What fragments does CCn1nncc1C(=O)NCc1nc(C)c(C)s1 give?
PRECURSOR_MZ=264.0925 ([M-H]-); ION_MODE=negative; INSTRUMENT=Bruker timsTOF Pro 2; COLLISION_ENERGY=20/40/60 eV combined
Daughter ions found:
big peaks (30-100%) at m/z 264.0928,112.0227,167.0288.
mid-size peaks (5-30%) at m/z 96.0566,236.0608,68.0506.
small peaks (0-5%) at m/z 78.0341.
Ion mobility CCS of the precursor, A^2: 165.0
